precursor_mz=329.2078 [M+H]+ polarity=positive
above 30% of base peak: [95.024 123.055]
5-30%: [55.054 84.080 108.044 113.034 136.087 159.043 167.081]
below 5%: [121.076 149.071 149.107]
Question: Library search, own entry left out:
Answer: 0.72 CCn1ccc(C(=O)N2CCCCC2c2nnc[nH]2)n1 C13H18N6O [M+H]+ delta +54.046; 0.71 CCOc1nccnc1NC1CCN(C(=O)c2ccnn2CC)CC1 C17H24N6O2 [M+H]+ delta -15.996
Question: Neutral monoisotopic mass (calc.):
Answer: 328.2012
Question: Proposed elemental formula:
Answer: C17H24N6O
Question: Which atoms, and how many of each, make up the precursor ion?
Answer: C17H25N6O+
Question: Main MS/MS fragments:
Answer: 123.055 C6H7N2O+; 95.024 C4H3N2O+; 55.054 C4H7+
Question: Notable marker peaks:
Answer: 84.080 = tetrahydropyridinium (piperidine type)
Question: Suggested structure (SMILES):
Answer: CCn1nccc1C(=O)N1CCCCC1c1nncn1CC1CC1
Question: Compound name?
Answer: 2-[4-(CYCLOPROPYLMETHYL)-4H-1,2,4-TRIAZOL-3-YL]-1-(1-ETHYL-1H-PYRAZOLE-5-CARBONYL)PIPERIDINE
Question: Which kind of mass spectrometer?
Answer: Orbitrap ID-X
Question: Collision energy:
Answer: NCE 60%
